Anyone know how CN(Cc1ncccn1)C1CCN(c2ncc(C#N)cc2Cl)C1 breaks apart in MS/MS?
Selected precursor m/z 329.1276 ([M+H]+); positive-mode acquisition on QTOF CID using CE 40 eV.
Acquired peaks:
<peaks>
	(136.087, 25) "C7H10N3+"
	(136.991, 27) "C6H2ClN2+"
	(164.002, 28) "C7H3ClN3+"
	(166.017, 19) "C7H5ClN3+"
	(178.017, 18) "C8H5ClN3+"
	(191.025, 19) "C9H6ClN3+"
	(206.049, 100) "C10H9ClN3+"
</peaks>
